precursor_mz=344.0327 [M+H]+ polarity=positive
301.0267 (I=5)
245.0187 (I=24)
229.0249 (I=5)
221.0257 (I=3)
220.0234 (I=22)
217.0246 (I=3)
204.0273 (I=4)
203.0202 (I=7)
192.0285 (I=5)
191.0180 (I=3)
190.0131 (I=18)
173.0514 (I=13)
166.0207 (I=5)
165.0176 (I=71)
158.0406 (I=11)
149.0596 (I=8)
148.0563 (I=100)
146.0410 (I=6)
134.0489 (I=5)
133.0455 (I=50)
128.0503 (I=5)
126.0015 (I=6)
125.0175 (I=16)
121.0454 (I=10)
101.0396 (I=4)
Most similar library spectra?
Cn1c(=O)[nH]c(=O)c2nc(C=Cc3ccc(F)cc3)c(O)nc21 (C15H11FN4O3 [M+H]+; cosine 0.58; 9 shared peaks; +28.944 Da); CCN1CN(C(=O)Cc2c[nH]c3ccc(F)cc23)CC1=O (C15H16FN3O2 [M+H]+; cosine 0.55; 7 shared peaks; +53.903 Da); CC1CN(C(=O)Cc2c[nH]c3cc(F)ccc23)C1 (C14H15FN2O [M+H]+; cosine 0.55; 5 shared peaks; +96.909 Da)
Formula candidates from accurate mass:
C10H9F4N3O4S (+1.3 ppm), C16H10FN3OS2 (+1.4 ppm), C10H12ClF6NOS (+6.4 ppm), C12H8ClF2N5O3 (-8.6 ppm); 114 CHNOPSFCl formulas within 10 ppm
Deduce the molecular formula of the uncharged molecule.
C16H10FN3OS2
Precursor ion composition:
C16H11FN3OS2+
Calculate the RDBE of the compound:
13
Candidate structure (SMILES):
Cc1csc(-c2nc3cc(-c4ccc(F)cc4)sc3c(=O)[nH]2)n1
Which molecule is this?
6-(4-fluorophenyl)-2-(4-methyl-1,3-thiazol-2-yl)-3H,4H-thieno[3,2-d]pyrimidin-4-one
Instrument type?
Bruker timsTOF Pro 2
CE:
60 eV
CCS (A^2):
177.1
